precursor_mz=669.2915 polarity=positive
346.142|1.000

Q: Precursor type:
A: [2M+Na]+
Q: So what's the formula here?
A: C15H22ClN5O
Q: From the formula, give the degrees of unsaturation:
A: 7
Q: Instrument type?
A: Bruker timsTOF Pro 2
Q: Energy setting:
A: 40 eV
Q: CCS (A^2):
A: 258.8
